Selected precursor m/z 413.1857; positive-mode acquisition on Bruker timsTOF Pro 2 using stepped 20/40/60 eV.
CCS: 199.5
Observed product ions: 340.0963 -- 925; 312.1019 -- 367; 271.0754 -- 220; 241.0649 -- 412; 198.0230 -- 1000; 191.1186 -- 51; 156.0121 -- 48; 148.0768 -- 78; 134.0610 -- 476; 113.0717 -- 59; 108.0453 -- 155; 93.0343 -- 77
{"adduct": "[M+H]+", "neutral_losses": "C4H11N (diethylamine) to 340.0963", "formula": "C18H28N4O5S", "smiles": "CCN(CC)C(=O)CN(C)C(=O)CN(C)S(=O)(=O)c1ccc(NC(C)=O)cc1"}
